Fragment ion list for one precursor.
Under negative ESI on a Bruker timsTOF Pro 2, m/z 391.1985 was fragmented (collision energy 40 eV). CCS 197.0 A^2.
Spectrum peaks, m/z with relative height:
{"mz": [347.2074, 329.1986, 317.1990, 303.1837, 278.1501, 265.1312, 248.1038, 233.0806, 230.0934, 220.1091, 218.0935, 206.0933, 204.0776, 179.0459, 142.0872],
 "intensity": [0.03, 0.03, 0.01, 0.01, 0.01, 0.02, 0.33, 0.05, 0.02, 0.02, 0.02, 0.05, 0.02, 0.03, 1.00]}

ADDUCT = [M-H]-
FORMULA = C19H28N4O5
SMILES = Cc1nc(N2CCOCC2)[nH]c(=O)c1CCC(=O)NC1(C(=O)O)CCCCC1
NAME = 1-{3-[4-methyl-2-(morpholin-4-yl)-6-oxo-1,6-dihydropyrimidin-5-yl]propanamido}cyclohexane-1-carboxylic acid
